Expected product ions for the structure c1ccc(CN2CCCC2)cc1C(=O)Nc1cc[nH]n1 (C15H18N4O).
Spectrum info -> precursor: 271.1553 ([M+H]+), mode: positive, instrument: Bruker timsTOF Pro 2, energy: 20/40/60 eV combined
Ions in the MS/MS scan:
{"peaks": [[89.0387, 18, "C7H5+"], [90.0466, 32, "C7H6+"], [91.0538, 17, "C7H7+"], [116.0497, 11, "C8H6N+"], [118.0419, 14], [143.0609, 15, "C9H7N2+"], [146.0605, 13, "C9H8NO+"], [173.0715, 11, "C10H9N2O+"], [200.0825, 100, "C11H10N3O+"], [271.1560, 99, "C15H19N4O+"]]}
